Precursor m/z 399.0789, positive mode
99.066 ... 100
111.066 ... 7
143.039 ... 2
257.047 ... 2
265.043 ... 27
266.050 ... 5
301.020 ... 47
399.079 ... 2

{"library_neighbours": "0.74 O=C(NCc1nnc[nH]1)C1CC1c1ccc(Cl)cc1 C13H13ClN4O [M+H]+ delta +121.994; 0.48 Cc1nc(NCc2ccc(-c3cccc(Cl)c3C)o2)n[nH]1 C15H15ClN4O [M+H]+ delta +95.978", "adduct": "[M+H]+", "formula": "C18H15ClN6OS", "smiles": "Cc1nnc(SCc2nc3ccccc3c(=O)n2-c2ccccc2Cl)n1N", "instrument": "Orbitrap ID-X", "collision_energy": "NCE 30%"}
